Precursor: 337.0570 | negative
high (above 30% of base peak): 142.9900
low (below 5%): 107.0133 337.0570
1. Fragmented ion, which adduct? [M-H]-
2. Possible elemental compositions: C19H15ClN2S (-0.5 ppm), C13H14ClF3N2O3 (-0.7 ppm), C17H11FN4OS (+1.5 ppm), C8H15Cl2F3N6O (+1.9 ppm), C8H20ClFN4O3S2 (-2.0 ppm); 51 CHNOPSFCl formulas within 5 ppm
3. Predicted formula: C13H14ClF3N2O3
4. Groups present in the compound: urea, benzene ring, trifluoromethyl, aryl chloride
5. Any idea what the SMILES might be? CCC(C)NC(=O)NC1(C(F)(F)F)Oc2ccc(Cl)cc2O1
6. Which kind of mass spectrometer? Orbitrap ID-X
7. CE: NCE 15/20/60 merged
